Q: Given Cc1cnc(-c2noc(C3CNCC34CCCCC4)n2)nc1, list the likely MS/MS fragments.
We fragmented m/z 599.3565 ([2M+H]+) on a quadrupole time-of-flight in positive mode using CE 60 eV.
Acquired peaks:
{107.086(3)[C8H11+] 135.068(20)[C6H7N4+] 138.129(8)[C9H16N+] 166.124(17) 189.078(3)[C9H9N4O+] 257.139(26)[C14H17N4O+] 271.155(25)[C15H19N4O+] 300.183(100)[C16H22N5O+]}
Ion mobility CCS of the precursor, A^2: 244.6
